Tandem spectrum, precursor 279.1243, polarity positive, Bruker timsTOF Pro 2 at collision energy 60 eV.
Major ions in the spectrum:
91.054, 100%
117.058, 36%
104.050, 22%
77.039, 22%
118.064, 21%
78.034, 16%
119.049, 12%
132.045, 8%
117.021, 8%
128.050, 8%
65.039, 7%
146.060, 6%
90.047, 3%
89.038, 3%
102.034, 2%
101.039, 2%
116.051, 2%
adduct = [M+H]+
formula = C16H14N4O
smiles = Cn1nnc2cc(C(=O)N3Cc4ccccc4C3)ccc21
name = 5-(2,3-dihydro-1H-isoindole-2-carbonyl)-1-methyl-1H-1,2,3-benzotriazole
